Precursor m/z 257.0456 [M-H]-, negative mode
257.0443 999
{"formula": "C14H10O5", "precursor_ion": "C14H9O5-", "instrument": "Orbitrap ID-X", "collision_energy": "20% (normalized)"}
